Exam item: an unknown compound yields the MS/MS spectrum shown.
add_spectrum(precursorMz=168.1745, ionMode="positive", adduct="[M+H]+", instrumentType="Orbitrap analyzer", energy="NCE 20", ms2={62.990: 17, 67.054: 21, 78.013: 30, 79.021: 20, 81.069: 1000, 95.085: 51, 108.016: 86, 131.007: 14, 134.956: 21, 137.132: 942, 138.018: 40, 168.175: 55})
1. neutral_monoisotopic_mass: 167.1674
2. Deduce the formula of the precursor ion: C11H22N+
3. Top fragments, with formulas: 137.132 C10H17+, 95.085 C7H11+, 81.069 C6H9+
4. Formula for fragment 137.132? C10H17+
5. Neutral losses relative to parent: CH5N (methylamine) to 137.132
6. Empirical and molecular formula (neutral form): C11H21N
7. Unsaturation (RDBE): 2
8. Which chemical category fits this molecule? Prenol lipids / Monoterpenoids
9. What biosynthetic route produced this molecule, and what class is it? Terpenoids; Monoterpenoids; Camphane monoterpenoids
10. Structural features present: secondary amine
11. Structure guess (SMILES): CNC1(C)C2CCC(C2)C1(C)C
12. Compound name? N,2,3,3-tetramethylbicyclo[2.2.1]heptan-2-amine
13. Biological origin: Wettsteinia inversa
